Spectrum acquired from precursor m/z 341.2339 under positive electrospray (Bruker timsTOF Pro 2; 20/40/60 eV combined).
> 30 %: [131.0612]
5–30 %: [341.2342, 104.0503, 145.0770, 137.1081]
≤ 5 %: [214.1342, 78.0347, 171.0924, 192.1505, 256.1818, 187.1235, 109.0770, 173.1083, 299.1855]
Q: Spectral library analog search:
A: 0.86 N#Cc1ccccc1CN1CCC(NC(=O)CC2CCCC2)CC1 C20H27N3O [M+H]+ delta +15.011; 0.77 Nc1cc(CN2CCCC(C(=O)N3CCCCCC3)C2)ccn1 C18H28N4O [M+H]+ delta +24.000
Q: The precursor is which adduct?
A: [M+H]+
Q: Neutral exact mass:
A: 340.2263
Q: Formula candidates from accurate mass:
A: C20H28N4O (+0.9 ppm), C10H26F2N10O (+2.1 ppm), C18H33N2O2P (-3.9 ppm), C16H34ClFN2O2 (-7.8 ppm); 22 CHNOPSFCl formulas within 10 ppm
Q: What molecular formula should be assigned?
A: C20H28N4O
Q: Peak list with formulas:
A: 145.0770 C9H9N2+; 131.0612 C8H7N2+; 104.0503 C7H6N+
Q: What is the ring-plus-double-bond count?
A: 9
Q: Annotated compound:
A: 4-methyl-1-[1-({pyrazolo[1,5-a]pyridin-3-yl}methyl)piperidine-4-carbonyl]piperidine
Q: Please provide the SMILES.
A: CC1CCN(C(=O)C2CCN(Cc3cnn4ccccc34)CC2)CC1
